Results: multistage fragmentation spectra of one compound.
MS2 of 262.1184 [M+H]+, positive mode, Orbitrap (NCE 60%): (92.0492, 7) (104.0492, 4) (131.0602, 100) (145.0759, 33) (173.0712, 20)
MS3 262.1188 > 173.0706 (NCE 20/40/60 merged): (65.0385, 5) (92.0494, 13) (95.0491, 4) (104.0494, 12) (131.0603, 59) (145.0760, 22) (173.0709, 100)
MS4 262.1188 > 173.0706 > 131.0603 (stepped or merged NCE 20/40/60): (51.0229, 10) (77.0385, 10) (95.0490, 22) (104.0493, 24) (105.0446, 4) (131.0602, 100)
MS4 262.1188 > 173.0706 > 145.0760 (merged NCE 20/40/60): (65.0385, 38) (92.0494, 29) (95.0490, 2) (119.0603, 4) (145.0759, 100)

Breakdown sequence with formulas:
C13H16N3O3+ -(C3H7NO2)-> C10H9N2O+ -(C2H2O)-> C8H7N2+
C13H16N3O3+ -(C3H7NO2)-> C10H9N2O+ -(CO)-> C9H9N2+
Best-fit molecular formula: C13H15N3O3. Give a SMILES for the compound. CC(NC(=O)CCc1nc2ccccc2[nH]1)C(=O)O.
